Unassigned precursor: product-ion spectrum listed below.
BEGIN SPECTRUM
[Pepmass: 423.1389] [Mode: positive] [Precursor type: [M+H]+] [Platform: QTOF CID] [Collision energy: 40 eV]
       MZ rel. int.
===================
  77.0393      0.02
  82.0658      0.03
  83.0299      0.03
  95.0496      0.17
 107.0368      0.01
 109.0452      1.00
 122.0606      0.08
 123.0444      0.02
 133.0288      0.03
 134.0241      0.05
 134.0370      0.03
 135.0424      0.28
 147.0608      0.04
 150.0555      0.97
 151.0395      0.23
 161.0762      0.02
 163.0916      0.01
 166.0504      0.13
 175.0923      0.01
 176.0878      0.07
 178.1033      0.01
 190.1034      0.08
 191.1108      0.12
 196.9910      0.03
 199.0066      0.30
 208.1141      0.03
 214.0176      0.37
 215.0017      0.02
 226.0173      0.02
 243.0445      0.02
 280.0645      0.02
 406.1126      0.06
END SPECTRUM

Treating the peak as [M+H]+ leaves a neutral of 423.1389 - 1.0073 = 422.1316 Da.
Taking C20H23FN2O5S from the 220 candidates at 10 ppm (+1.1 ppm error, RDBE 10).
Explained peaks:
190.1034 C12H13FN+, loss of C8H11NO5S
150.0555 C8H8NO2+, loss of C12H16FNO3S
135.0424 C8H7O2+, loss of C12H17FN2O3S; methylenedioxybenzyl or methoxybenzoyl
109.0452 C7H6F+, loss of C13H18N2O5S; fluorobenzyl
95.0496 C6H7O+, loss of C14H17FN2O4S
Fragment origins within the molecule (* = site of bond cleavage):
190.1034 *CC1(Cc2ccc(F)cc2)CCN(*)C1
150.0555 *c1ccc(OC)c(C(N)=O)c1
135.0424 *C(=O)c1cc(*)ccc1OC
109.0452 *Cc1ccc(F)cc1
The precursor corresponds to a C20H23FN2O5S species with structure C(c1ccc(F)cc1)C1(CO)CCN(S(=O)(=O)c2ccc(OC)c(C(N)=O)c2)C1.
